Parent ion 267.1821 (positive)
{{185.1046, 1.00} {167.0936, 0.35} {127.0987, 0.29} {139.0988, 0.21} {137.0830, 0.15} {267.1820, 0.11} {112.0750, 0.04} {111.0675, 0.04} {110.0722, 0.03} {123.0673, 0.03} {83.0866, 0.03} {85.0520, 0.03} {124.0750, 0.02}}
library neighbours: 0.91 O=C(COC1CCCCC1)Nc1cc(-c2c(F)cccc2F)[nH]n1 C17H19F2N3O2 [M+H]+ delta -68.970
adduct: [M+H]+
neutral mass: 266.1743
candidate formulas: C13H22N4O2 (+2.1 ppm), C10H23FN4O3 (-2.2 ppm), C11H27N2O3P (-4.2 ppm), C12H27ClN2O2 (-4.8 ppm), C12H26O6 (+7.1 ppm); 6 CHNOPSFCl formulas within 10 ppm
formula: C13H22N4O2
fragments: 185.1046 C7H13N4O2+, 167.0936 C7H11N4O+, 139.0988 C6H11N4+, 137.0830 C6H9N4+, 127.0987 C5H11N4+
name: 2-(cyclohexyloxy)-N-[5-(propan-2-yl)-4H-1,2,4-triazol-3-yl]acetamide
smiles: CC(C)c1nnc(NC(=O)COC2CCCCC2)[nH]1
instrument: Bruker timsTOF Pro 2
collision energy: 20/40/60 eV combined
ccs: 172.4
